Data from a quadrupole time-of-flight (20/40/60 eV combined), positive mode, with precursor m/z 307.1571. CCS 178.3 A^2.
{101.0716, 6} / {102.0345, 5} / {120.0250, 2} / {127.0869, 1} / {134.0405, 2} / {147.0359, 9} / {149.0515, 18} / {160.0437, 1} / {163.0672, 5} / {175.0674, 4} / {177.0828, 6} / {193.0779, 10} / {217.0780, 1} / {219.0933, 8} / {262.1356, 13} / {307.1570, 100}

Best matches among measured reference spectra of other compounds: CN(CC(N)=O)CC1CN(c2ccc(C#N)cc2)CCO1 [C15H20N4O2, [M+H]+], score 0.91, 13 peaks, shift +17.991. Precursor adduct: [M+H]+. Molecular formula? C15H19FN4O2. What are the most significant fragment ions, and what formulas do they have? 262.1356 C14H17FN3O+, 193.0779 C10H10FN2O+, 149.0515 C8H6FN2+. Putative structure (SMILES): CN(CC(N)=O)CC1CN(c2ccc(C#N)cc2F)CCO1.
